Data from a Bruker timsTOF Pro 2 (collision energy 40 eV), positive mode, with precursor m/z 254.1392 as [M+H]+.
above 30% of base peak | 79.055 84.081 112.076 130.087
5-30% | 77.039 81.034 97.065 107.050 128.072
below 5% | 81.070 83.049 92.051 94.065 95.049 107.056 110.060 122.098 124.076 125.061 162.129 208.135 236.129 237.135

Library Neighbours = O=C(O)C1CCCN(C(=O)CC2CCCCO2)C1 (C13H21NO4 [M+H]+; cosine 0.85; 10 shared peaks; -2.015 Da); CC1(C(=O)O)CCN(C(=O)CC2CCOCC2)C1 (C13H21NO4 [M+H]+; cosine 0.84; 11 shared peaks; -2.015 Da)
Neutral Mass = 253.1314
Candidate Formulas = C13H19NO4 (+2.0 ppm), C11H21F2NOS (+2.9 ppm), C11H24FNS2 (-5.9 ppm), C7H20N5O3P (+6.1 ppm); 9 CHNOPSFCl formulas within 10 ppm
Formula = C13H19NO4
Fragments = 130.087 C6H12NO2+; 112.076 C6H10NO+; 84.081 C5H10N+; 79.055 C6H7+; 77.039 C6H5+
Smiles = O=C(O)C1CCCN(C(=O)C2CC3CCC2O3)C1
